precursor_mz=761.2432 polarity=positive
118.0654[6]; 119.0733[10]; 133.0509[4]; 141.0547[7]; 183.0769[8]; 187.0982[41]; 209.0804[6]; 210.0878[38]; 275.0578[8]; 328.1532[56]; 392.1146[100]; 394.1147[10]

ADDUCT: [2M+Na]+
NEUTRAL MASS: 369.1259
FORMULA: C18H19N5O2S
RDBE: 12
SMILES: C1C(S(=O)(=O)N2CCc3ccccc32)CCCN1c1nccnc1C#N
INSTRUMENT: Bruker timsTOF Pro 2
COLLISION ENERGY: 60 eV
CCS: 266.6
